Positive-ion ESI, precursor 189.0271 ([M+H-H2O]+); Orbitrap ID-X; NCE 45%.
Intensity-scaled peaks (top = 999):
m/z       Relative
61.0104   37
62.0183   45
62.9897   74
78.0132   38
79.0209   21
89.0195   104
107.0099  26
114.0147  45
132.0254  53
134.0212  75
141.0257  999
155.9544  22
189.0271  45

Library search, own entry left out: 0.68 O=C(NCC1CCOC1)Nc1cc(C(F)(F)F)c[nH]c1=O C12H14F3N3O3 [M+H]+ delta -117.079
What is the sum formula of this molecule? C7H5F3N2O2
Fragment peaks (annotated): 141.0257 C6H3F2N2+
Structure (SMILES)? n1ccc(C(F)(F)F)c(C(=O)O)c1N
What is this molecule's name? 2-AMINO-4-(TRIFLUOROMETHYL)NICOTINIC ACID
